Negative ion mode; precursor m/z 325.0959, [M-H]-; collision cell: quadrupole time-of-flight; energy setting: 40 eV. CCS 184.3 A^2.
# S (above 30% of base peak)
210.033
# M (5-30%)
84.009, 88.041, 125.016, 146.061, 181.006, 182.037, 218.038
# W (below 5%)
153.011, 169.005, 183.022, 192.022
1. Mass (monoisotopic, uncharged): 326.1033
2. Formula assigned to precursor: C15H18ClN2O4-
3. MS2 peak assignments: 210.033 C10H9ClNO2-; 182.037 C9H9ClNO-; 146.061 C9H8NO-; 125.016 C7H6Cl-; 84.009 C3H2NO2-
4. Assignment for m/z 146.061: C9H8NO-
5. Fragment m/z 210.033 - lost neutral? C5H9NO2
6. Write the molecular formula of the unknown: C15H19ClN2O4
7. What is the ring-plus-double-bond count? 7
8. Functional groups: carboxylic acid; amide; alcohol; tertiary amine; benzene ring; pyrrolidine; aryl chloride
9. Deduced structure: Cc1ccc(C(=O)N2CC(O)C(N(C)CC(=O)O)C2)cc1Cl
10. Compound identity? 2-{[(4R)-1-(3-chloro-4-methylbenzoyl)-4-hydroxypyrrolidin-3-yl](methyl)amino}acetic acid
